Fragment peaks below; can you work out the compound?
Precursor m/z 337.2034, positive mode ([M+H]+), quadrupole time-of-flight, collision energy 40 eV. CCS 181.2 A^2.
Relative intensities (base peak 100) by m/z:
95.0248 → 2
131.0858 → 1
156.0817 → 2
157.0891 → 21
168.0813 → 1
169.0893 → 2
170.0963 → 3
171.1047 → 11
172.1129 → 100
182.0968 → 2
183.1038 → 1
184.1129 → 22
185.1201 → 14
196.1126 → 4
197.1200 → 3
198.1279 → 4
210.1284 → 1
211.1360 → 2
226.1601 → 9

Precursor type [M+H]+; M(neutral) = 337.2034 - 1.0073 = 336.1961 Da.
Accurate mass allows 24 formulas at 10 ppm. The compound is C20H24N4O (+3.3 ppm, 11 rings plus double bonds).
Consistent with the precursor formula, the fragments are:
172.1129 C12H14N+, loss of C8H11N3O
171.1047 C12H13N+, loss of C8H12N3O
157.0891 C11H11N+, loss of C9H14N3O
Substructures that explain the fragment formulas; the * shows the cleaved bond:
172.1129 *CCc1cn(C)c2cc(C)ccc12
171.1047 *CCc1cn(C)c2cc(C)ccc12
157.0891 *Cc1cn(C)c2cc(C)ccc12
Taken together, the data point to Cc1ccc2c(CCNC(=O)c3ccnn3C3CCC3)cn(C)c2c1 (C20H24N4O).
